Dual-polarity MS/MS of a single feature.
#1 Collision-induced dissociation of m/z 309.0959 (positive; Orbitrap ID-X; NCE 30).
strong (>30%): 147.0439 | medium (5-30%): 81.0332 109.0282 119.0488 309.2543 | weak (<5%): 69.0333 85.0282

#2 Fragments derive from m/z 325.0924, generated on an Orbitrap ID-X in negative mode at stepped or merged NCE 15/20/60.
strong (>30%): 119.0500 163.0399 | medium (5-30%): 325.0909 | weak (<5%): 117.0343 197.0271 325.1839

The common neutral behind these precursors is 326.0992 from 309.0959 as [M+H-H2O]+; 326.0997 from 325.0924 as [M-H]-.
{"formula": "C15H18O8", "fragments": "from the [M+H-H2O]+ precursor, 147.0439 C9H7O2+, 119.0488 C8H7O+, 109.0282 C6H5O2+, 81.0332 C5H5O+, 69.0333 C4H5O+", "class": "Cinnamic acids and derivatives / Hydroxycinnamic acids and derivatives", "smiles": "O=C(C=Cc1ccccc1O)OC1OC(CO)C(O)C(O)C1O"}
